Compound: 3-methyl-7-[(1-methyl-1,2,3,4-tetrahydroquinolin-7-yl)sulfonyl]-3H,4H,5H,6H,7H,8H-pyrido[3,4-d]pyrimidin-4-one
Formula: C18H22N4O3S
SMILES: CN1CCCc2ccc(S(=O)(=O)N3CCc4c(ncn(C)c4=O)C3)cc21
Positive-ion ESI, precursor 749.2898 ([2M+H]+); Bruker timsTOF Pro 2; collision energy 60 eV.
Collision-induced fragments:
large (above 30% of base peak): [146.097]
medium (5-30%): [164.083; 311.187]
Collision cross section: 262.5
